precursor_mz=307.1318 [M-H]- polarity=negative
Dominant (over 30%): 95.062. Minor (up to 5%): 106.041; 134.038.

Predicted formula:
C16H16N6O
Substructure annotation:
amide, pyridine, pyrazole
Annotated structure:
c1(C)cc(C)n(-c2ccc(C(=O)Nc3ccc(N)nc3)cn2)n1
Which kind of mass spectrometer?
Bruker timsTOF Pro 2
Energy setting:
60 eV
CCS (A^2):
181.4
